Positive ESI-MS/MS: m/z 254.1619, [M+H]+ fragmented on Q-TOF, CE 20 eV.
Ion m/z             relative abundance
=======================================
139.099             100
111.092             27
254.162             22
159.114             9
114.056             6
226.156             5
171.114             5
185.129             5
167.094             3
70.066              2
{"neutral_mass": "253.1539", "formula": "C11H19N5O2", "name": "2-{methyl[(1-methyl-1H-1,2,3-triazol-4-yl)methyl]amino}-1-(morpholin-4-yl)ethan-1-one", "smiles": "CN(CC(=O)N1CCOCC1)Cc1cn(C)nn1"}
